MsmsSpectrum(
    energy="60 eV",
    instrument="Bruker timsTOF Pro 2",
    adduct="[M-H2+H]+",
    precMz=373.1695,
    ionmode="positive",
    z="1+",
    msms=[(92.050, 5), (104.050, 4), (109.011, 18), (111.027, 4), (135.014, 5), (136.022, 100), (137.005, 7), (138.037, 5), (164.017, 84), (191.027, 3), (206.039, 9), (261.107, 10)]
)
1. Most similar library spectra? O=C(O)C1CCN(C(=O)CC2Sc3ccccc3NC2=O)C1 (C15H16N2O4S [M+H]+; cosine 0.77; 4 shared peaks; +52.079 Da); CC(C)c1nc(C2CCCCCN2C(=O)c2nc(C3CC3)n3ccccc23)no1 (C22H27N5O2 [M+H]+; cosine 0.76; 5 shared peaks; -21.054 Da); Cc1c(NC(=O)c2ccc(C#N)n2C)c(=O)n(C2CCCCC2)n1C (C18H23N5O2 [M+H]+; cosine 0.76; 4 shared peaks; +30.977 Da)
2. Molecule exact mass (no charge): 374.1776
3. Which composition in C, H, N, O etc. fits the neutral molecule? C19H26N4O2S
4. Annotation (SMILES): C1(c2noc(C(C)C)n2)CCCCCN1C(=O)c1cc2c(s1)CCNC2
